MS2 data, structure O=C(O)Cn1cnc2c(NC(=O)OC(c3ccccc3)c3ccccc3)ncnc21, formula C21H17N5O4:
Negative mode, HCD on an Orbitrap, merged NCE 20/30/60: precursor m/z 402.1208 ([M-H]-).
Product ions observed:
41.998 7
131.036 11
134.047 98
146.047 43
147.031 6
148.062 5
174.041 100
402.120 8
